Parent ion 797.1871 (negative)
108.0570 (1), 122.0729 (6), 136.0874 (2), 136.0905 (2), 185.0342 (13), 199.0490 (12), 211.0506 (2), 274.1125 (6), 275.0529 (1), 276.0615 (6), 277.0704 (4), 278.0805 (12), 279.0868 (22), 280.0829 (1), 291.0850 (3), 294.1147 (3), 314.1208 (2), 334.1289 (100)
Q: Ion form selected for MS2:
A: [2M-H]-
Q: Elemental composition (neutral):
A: C16H16F3N5O2S
Q: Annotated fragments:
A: 122.0729 C6H8N3-
Q: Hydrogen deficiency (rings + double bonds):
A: 10
Q: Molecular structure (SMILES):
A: CN1CCN(S(=O)(=O)c2ccc(C(F)(F)F)cc2C#N)CC1c1ncc[nH]1
Q: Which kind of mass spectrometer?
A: Bruker timsTOF Pro 2
Q: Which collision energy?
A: 60 eV
Q: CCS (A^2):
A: 241.9
